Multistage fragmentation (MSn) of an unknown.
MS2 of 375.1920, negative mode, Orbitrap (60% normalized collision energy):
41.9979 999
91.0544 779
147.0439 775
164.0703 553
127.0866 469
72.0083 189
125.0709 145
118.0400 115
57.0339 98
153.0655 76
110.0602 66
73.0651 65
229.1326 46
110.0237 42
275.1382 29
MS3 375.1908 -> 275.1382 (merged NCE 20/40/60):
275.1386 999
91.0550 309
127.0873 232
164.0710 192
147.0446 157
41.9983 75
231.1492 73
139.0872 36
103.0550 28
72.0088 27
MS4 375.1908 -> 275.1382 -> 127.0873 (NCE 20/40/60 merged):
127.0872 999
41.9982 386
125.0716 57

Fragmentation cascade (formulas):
C20H27N2O5- -(C5H8O2)-> C15H19N2O3- -(C9H8O2)-> C6H11N2O-
{"adduct": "[M-H]-", "formula": "C20H28N2O5", "smiles": "CC(C)(C)OC(=O)N1CCC(C(=O)NC(Cc2ccccc2)C(=O)O)CC1"}
